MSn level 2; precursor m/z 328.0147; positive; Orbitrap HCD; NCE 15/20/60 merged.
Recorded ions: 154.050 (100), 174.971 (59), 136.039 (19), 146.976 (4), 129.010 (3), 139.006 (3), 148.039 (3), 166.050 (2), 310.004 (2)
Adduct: [M+H]+
Formula: C14H11Cl2NO4
Smiles: O=C(O)c1ccc(NCc2cc(Cl)cc(Cl)c2O)cc1O
